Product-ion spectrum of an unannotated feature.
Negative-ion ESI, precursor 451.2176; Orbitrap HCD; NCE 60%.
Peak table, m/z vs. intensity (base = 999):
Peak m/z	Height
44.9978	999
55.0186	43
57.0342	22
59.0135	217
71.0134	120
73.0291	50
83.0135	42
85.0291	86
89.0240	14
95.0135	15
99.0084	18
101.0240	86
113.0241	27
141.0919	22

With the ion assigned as [M+HCOO]-, the free molecule has mass 451.2176 - 44.9982 = 406.2194.
40 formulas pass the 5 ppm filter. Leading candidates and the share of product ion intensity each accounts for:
C16H26N10O3 +1.1 ppm, 100%
C19H34O9 -2.2 ppm, 100%
C23H34O4S +4.0 ppm, 100%
Parsimony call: C19H34O9 (-2.2 ppm, RDBE 3) beats C16H26N10O3, which covers the fragments equally but needs more heteroatom kinds.
Candidate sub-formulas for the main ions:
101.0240 C4H5O3-, loss of C16H30O8
85.0291 C4H5O2-, loss of C16H30O9
83.0135 C4H3O2-, loss of C16H32O9
73.0291 C3H5O2-, loss of C17H30O9
71.0134 C3H3O2-, loss of C17H32O9
59.0135 C2H3O2-, loss of C18H32O9; acetate or sugar cross-ring ion
55.0186 C3H3O-, loss of C17H32O10
44.9978 CHO2-, loss of C19H34O9
Fragmentation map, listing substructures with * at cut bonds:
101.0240 *C(O)C(O)C(*)CO
73.0291 *C(O)C(*)CO
71.0134 *C(O)C(*)CO
55.0186 *C=CC(*)O
Assigned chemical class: Prenol lipids / Terpene glycosides
Final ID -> CC(O)C=CC1(O)C(C)C(O)C(OC2OC(CO)C(O)C(O)C2O)CC1(C)C | C19H34O9
